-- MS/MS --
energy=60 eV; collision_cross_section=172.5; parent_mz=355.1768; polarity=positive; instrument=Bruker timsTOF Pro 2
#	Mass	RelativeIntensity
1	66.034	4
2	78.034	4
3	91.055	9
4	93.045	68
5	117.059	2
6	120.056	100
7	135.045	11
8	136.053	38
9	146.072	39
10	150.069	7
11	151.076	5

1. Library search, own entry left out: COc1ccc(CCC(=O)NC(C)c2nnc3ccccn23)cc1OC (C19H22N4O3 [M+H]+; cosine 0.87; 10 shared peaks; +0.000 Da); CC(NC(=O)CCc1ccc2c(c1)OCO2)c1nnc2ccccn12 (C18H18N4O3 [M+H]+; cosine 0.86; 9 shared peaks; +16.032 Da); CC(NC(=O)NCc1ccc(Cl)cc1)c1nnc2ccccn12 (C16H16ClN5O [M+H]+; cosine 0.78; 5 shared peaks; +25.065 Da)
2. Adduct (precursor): [M+H]+
3. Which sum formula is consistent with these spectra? C19H22N4O3
4. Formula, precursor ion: C19H23N4O3+
5. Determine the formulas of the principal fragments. 151.076 C9H11O2+; 146.072 C8H8N3+; 135.045 C8H7O2+; 120.056 C6H6N3+; 91.055 C7H7+; 78.034 C5H4N+; 66.034 C4H4N+
6. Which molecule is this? 3-(2,3-dimethoxyphenyl)-N-(1-{[1,2,4]triazolo[4,3-a]pyridin-3-yl}ethyl)propanamide
7. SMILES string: c1ccc2nnc(C(C)NC(=O)CCc3cccc(OC)c3OC)n2c1
